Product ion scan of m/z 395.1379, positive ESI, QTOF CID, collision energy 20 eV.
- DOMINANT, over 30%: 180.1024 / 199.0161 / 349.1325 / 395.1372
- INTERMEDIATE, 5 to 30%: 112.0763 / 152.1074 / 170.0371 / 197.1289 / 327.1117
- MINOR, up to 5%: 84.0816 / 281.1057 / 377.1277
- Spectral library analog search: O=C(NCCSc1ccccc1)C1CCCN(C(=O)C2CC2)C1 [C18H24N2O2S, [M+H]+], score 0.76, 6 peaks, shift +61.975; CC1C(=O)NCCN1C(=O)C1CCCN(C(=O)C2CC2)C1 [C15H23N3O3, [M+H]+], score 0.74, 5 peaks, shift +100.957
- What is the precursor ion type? [M+H]+
- Which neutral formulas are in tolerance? C19H23ClN2O5 (+2.7 ppm), C12H25F3N4O3S2 (-3.5 ppm), C15H27ClF3O4P (+4.7 ppm); 157 CHNOPSFCl formulas within 10 ppm
- Proposed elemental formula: C19H23ClN2O5
- Which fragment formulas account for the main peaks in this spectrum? 349.1325 C18H22ClN2O3+, 199.0161 C9H8ClO3+, 180.1024 C10H14NO2+
- Can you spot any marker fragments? 84.0816 = tetrahydropyridinium (piperidine type)
- Structure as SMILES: COc1ccc(C(NC(=O)C2CCCN(C(=O)C3CC3)C2)C(=O)O)cc1Cl
